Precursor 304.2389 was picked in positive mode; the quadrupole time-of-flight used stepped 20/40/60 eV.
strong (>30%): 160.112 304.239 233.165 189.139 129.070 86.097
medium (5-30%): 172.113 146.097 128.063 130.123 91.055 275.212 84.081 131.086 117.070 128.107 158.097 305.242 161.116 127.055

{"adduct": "[M+H]+", "neutral_mass": "303.2311", "precursor_ion": "C18H30N3O+", "fragments": "233.165 C14H21N2O+, 189.139 C12H17N2+, 160.112 C11H14N+, 129.070 C10H9+, 86.097 C5H12N+", "formula": "C18H29N3O", "groups": "alcohol, primary amine, tertiary amine, benzene ring, pyrrolidine", "name": "1-[(3R,4R)-3-(aminomethyl)-4-phenylpyrrolidin-1-yl]-3-[cyclopropyl(methyl)amino]propan-2-ol", "smiles": "CN(CC(O)CN1CC(CN)C(c2ccccc2)C1)C1CC1"}
